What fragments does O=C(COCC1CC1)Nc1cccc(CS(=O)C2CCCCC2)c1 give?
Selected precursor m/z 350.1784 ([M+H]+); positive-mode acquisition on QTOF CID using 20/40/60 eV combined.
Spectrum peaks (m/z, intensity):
strong (>30%): 164.0713 [C9H10NO2+] 218.1181 [C13H16NO2+]
medium (5-30%): 268.1005 [C13H18NO3S+] 196.0433 [C9H10NO2S+] 108.0811 [C7H10N+] 162.0556 [C9H8NO2+] 138.0378 [C7H8NS+] 106.0657 [C7H8N+] 214.0539 [C9H12NO3S+] 91.0543 [C7H7+] 350.1786 [C19H28NO3S+] 93.0575 [C6H7N+] 118.0655 [C8H8N+] 120.0810 [C8H10N+] 160.1125 [C11H14N+] 94.0651 [C6H8N+] 132.0813 [C9H10N+] 134.0602 [C8H8NO+] 148.0761 [C9H10NO+] 146.0604 [C9H8NO+]
Collision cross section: 187.7
